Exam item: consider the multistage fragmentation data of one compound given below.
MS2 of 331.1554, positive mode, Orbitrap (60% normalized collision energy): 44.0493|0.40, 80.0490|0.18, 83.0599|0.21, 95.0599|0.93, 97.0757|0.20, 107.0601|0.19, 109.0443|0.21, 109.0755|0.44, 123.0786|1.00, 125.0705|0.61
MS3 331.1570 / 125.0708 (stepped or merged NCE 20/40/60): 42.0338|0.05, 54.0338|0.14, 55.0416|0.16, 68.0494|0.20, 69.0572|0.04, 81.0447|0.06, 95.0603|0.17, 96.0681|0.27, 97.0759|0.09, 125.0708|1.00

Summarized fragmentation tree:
C17H20FN4O2+, minus C11H11FN2O gives C6H9N2O+
Question: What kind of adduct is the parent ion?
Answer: [M+H-H2O]+
Question: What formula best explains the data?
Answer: C17H21FN4O3
Question: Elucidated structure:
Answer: Cn1cc(C2CN(C(=O)NCc3ccc(CO)c(F)c3)CCO2)cn1
